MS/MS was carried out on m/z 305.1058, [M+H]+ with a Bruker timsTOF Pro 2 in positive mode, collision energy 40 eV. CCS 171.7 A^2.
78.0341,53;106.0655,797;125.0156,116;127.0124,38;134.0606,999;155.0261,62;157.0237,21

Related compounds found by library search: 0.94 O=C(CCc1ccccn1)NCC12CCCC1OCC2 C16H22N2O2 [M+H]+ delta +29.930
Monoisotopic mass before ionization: 304.0979
Formulas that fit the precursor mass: C16H17ClN2O2 (+2.2 ppm), C22H12N2 (-5.0 ppm), C9H14ClFN8O (+7.3 ppm); 54 CHNOPSFCl formulas within 10 ppm
What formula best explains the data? C16H17ClN2O2
Major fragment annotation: 155.0261 C8H8ClO+; 134.0606 C8H8NO+; 125.0156 C7H6Cl+; 106.0655 C7H8N+; 78.0341 C5H4N+
Can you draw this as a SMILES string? COc1cccc(Cl)c1CNC(=O)CCc1ccccn1
